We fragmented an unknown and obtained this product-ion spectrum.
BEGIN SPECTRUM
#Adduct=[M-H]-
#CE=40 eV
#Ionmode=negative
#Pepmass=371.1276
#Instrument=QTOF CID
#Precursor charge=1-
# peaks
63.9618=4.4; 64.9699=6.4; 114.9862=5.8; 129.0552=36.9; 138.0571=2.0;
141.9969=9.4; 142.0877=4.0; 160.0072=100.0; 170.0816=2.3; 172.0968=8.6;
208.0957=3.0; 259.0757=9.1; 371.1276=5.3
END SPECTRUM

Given [M-H]-, one obtains M = 371.1276 + 1.0073 = 372.1349 Da.
106 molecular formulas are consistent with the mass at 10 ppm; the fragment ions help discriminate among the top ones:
C11H25ClN6O4S +0.6 ppm, 100%
C10H25N6O5PS +1.1 ppm, 100%
C14H26F2N2O3S2 -1.1 ppm, 100%
C16H24N2O6S -1.7 ppm, 100%
Rather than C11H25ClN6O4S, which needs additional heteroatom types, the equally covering C16H24N2O6S is selected (-1.7 ppm, RDBE 6).
Identify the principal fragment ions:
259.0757 C10H15N2O4S-, loss of C6H8O2
172.0968 C8H14NO3-, loss of C8H9NO3S
160.0072 C5H6NO3S-, loss of C11H17NO3
141.9969 C5H4NO2S-, loss of C11H19NO4
129.0552 C6H9O3-, loss of C10H14N2O3S
114.9862 C4H3O2S-, loss of C12H20N2O4
64.9699 HO2S-, loss of C16H22N2O4
Substructure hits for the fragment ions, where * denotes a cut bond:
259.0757 *N1CCOC(CS(=O)(=O)NCc2ccco2)C1
172.0968 *OCCN(*)C(=O)C1CCOCC1
160.0072 *S(=O)(=O)NCc1ccco1
The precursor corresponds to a C16H24N2O6S species with structure O=C(C1CCOCC1)N1CCOC(CS(=O)(=O)NCc2ccco2)C1.
